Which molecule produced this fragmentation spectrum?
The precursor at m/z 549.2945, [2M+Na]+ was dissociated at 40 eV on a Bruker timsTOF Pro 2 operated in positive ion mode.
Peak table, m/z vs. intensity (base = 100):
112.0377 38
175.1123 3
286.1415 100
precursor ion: C30H42N2NaO6+
formula: C15H21NO3
rdbe: 6
smiles: COCC(=O)NC1(c2ccc(OC)cc2)CCCC1
